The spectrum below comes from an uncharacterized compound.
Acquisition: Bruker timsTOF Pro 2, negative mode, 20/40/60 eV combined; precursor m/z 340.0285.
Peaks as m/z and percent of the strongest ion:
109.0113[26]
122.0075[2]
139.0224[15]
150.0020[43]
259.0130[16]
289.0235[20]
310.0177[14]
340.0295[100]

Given [M-H]-, one obtains M = 340.0285 + 1.0073 = 341.0358 Da.
A 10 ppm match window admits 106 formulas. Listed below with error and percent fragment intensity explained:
C11H10F3NO8 -0.2 ppm, 100%
C15H13F2NO2S2 +0.6 ppm, 100%
C15H5F2N5O3 -0.8 ppm, 100%
C14H9F2NO7 +3.1 ppm, 100%
C8H11F4NO9 -3.6 ppm, 100%
C15H13F2NO2S2 and C11H10F3NO8 tie on the fragments. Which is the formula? C15H13F2NO2S2 (+0.6 ppm, RDBE 9).
Peak-by-peak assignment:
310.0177 C14H10F2NOS2-, loss of formaldehyde (CH2O)
289.0235 C14H11NO2S2-, loss of CHF2
259.0130 C13H9NOS2-, loss of C2H3F2O
150.0020 C7H4NOS-, loss of C8H8F2OS
139.0224 C7H7OS-, loss of C8H5F2NOS
109.0113 C6H5S-, loss of C9H7F2NO2S
Give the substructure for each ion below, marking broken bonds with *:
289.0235 *Sc1ccc(NC(=O)c2cc3c(s2)CCOC3)cc1
150.0020 *Sc1ccc(NC(*)=O)cc1
139.0224 *c1cc2c(s1)CCOC2
109.0113 *Sc1ccc(*)cc1
The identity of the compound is O=C(Nc1ccc(SC(F)F)cc1)c1cc2c(s1)CCOC2, formula C15H13F2NO2S2.
